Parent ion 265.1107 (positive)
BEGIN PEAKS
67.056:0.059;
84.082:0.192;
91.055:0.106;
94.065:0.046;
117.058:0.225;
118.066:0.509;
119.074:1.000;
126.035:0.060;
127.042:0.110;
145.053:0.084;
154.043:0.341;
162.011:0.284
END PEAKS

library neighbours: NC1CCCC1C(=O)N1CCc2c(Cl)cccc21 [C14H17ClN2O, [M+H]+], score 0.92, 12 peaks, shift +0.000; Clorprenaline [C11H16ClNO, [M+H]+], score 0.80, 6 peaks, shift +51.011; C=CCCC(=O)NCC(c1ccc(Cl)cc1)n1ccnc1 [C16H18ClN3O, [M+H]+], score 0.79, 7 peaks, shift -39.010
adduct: [M+H]+
neutral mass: 264.1029
formula: C14H17ClN2O
fragments: 162.011 C9H5ClN+; 154.043 C8H9ClN+; 119.074 C8H9N+; 118.066 C8H8N+; 117.058 C8H7N+
smiles: NC1CCCC1C(=O)N1CCc2ccc(Cl)cc21
instrument: Bruker timsTOF Pro 2
collision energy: 60 eV
ccs: 164.6
